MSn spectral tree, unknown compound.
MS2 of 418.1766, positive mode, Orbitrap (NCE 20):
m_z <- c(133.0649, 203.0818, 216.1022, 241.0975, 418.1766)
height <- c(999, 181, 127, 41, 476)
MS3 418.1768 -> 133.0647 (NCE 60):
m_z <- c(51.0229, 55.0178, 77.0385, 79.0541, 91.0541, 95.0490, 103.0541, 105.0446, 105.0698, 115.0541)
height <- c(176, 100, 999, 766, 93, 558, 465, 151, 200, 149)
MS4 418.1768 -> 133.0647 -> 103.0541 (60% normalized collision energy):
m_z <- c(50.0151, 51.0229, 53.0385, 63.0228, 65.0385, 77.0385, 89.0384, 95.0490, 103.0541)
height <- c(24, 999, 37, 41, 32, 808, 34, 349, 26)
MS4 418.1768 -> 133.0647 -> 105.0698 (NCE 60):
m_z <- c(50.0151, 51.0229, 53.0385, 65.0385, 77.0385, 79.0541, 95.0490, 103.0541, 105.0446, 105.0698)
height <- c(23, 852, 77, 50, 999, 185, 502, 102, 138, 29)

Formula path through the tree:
C24H24N3O4+ -(C15H15N3O3)-> C9H9O+ -(CH2O)-> C8H7+
C24H24N3O4+ -(C15H15N3O3)-> C9H9O+ -(CO)-> C8H9+
Adduct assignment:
[M+H]+
Top-ranked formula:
C24H23N3O4
Q: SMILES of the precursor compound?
COc1ccccc1-c1ccc(=O)n(C2CN(C(=O)C3OCCc4ccccc43)C2)n1
